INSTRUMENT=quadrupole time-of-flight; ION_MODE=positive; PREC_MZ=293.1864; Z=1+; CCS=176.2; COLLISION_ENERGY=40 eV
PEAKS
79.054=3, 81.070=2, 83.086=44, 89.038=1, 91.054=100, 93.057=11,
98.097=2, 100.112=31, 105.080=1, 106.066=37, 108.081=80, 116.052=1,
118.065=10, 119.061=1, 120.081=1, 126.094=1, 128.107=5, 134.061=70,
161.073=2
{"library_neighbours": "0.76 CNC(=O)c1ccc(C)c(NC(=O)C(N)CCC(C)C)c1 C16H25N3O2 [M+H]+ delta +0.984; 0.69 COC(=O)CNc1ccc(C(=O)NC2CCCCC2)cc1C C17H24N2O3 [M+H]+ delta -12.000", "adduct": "[M+H]+", "formula": "C16H24N2O3", "fragments": "134.061 C8H8NO+, 108.081 C7H10N+, 91.054 C7H7+", "smiles": "c1cccc(C)c1NC(=O)C(=O)NC(CCCC)COC"}
